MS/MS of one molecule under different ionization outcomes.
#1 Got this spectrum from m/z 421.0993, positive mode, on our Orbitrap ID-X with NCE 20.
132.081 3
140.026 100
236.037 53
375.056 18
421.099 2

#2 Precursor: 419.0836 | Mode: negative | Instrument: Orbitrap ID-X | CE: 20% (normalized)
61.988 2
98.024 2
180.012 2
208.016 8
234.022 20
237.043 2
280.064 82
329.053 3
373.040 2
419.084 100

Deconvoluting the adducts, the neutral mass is 420.0920 from 421.0993 as [M+H]+; 420.0909 from 419.0836 as [M-H]-.
Which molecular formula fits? C20H21ClN2O4S. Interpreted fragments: from the [M+H]+ precursor, 375.056 C18H16ClN2O3S+, 236.037 C11H10NO3S+, 140.026 C7H7ClN+. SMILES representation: CCOC(=O)c1c(NC(=O)C2CC(=O)N(c3ccc(Cl)cc3)C2)sc(C)c1C. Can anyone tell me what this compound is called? ethyl 2-({[1-(4-chlorophenyl)-5-oxopyrrolidin-3-yl]carbonyl}amino)-4,5-dimethylthiophene-3-carboxylate.
